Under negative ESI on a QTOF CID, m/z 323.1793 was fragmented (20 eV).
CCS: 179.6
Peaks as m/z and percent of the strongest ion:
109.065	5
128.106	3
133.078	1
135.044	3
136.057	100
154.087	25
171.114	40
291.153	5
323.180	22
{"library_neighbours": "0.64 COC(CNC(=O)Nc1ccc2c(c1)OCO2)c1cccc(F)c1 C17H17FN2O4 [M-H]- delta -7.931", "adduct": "[M-H]-", "neutral_mass": "324.1849", "formula": "C17H25FN2O3", "precursor_ion": "C17H24FN2O3-", "smiles": "COC(CNC(=O)NC1CCCCC1CO)c1ccc(F)cc1"}
